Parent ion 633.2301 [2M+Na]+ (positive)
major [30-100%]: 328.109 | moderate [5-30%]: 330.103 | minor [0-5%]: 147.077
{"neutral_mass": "305.1198", "formula": "C15H19N3O2S", "precursor_ion": "C30H38N6NaO4S2+", "name": "N-(5-propyl-1H-pyrazol-3-yl)-2,3-dihydro-1H-indene-5-sulfonamide", "smiles": "C(C)Cc1cc(NS(=O)(=O)c2ccc3c(c2)CCC3)n[nH]1", "instrument": "Bruker timsTOF Pro 2", "collision_energy": "stepped 20/40/60 eV", "ccs": "257.7"}
